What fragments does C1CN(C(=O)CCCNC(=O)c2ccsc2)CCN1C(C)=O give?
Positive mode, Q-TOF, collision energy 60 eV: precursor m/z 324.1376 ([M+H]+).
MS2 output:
strong (>30%): 110.991
medium (5-30%): 82.996 112.076 70.066 87.092
weak (<5%): 71.061 111.092
